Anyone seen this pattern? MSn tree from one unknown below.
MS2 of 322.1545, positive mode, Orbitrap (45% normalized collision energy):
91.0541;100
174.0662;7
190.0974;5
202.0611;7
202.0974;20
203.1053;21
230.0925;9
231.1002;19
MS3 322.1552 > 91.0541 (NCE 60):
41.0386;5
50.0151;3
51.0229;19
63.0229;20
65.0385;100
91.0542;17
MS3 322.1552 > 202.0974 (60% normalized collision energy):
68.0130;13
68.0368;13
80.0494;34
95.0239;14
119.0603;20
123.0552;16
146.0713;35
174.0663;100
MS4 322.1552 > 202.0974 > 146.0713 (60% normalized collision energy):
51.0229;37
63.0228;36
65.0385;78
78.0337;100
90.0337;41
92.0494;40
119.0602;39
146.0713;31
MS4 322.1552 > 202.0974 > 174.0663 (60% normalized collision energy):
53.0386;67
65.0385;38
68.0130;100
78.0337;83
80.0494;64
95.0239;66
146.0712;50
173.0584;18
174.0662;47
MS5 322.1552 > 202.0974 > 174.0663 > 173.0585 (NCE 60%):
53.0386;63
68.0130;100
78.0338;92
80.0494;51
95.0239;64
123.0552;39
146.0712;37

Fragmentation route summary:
C19H20N3O2+ -(C12H13N3O2)-> C7H7+
C19H20N3O2+ -(C8H8O)-> C11H12N3O+ -(C3H4O)-> C8H8N3+
C19H20N3O2+ -(C8H8O)-> C11H12N3O+ -(C2H4)-> C9H8N3O+ -(H)-> C9H7N3O+
Q: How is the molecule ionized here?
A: [M+H]+
Q: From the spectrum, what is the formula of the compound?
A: C19H19N3O2
Q: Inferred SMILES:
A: CCn1ccnc(Nc2ccc(OCc3ccccc3)cc2)c1=O
